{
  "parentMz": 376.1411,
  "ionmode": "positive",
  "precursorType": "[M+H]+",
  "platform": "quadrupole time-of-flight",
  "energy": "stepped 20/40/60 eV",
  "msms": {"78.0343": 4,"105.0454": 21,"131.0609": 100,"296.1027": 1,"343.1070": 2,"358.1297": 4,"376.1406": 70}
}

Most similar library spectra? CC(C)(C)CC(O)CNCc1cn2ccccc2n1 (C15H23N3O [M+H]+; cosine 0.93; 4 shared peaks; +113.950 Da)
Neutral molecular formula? C20H17N5O3
Assign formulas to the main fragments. 358.1297 C20H16N5O2+, 131.0609 C8H7N2+
Moieties: amide, methoxy, benzene ring, pyridine, imidazole
Resolved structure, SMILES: COc1ccc(NC(=O)c2cnccn2)cc1OCc1cn2ccccc2n1
